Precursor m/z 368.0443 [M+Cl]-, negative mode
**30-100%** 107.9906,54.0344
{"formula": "C16H13F2N3OS", "precursor_ion": "C16H13ClF2N3OS-", "groups": "amide, benzene ring, thiophene, pyrazole, aryl fluoride", "smiles": "Cn1nc(-c2cccs2)cc1C(=O)NCc1ccc(F)cc1F", "instrument": "Orbitrap ID-X", "collision_energy": "NCE 60%"}
